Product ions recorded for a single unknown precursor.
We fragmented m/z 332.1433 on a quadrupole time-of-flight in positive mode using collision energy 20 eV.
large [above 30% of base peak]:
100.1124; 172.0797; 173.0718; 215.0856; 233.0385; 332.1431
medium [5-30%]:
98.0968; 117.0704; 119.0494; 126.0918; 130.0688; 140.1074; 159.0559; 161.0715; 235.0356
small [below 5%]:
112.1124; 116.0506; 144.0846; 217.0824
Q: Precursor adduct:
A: [M+H]+
Q: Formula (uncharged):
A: C17H21N3O2S
Q: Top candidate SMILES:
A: Cc1ccccc1-c1nnc(SCC(=O)N2CCC(C)CC2)o1
Q: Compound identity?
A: 2-{[5-(2-methylphenyl)-1,3,4-oxadiazol-2-yl]sulfanyl}-1-(4-methylpiperidin-1-yl)ethan-1-one
